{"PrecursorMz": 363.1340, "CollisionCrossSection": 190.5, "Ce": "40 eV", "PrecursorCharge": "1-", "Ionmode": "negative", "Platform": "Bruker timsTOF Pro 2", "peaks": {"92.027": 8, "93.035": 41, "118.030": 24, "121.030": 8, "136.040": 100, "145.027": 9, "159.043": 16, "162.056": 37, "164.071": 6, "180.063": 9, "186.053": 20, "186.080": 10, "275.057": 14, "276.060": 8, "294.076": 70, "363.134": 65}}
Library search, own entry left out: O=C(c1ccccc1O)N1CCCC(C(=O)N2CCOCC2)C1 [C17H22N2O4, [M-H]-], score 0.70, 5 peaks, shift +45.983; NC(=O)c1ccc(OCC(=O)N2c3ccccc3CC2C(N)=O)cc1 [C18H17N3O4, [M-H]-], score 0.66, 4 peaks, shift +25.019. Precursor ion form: [M-H]-. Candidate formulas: C14H22F6N2S (+1.3 ppm), C19H19F3N2O2 (+3.9 ppm), C9H26ClFN8S2 (+5.0 ppm), C10H23ClF2N6O4 (-6.8 ppm), C8H26Cl2N10S (-7.4 ppm); 94 CHNOPSFCl formulas within 10 ppm. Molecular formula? C19H19F3N2O2. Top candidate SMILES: O=C(c1ccccc1O)N1CCN(Cc2ccc(C(F)(F)F)cc2)CC1.
